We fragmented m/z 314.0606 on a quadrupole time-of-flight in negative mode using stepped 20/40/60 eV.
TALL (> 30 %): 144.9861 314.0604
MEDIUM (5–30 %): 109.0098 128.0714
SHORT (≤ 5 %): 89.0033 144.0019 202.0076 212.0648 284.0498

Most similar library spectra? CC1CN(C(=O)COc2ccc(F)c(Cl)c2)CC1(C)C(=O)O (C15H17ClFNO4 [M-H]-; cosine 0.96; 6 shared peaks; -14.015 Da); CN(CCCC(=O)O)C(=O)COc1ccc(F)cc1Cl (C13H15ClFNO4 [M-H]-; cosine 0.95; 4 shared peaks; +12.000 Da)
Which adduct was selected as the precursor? [M-H]-
Monoisotopic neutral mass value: 315.0674
Formulas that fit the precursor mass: C14H15ClFNO4 (+1.6 ppm), C16H6FN7 (+3.2 ppm), C9H18ClN3O5S (+7.3 ppm), C12H23Cl2NS2 (+9.5 ppm); 64 CHNOPSFCl formulas within 10 ppm
Provide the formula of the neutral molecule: C14H15ClFNO4
Which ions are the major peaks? 202.0076 C8H6ClFNO2-; 144.9861 C6H3ClFO-; 128.0714 C6H10NO2-; 109.0098 C6H2FO-
Canonical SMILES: c1(Cl)cc(F)ccc1OCC(=O)N1CCC(C)(C(=O)O)C1
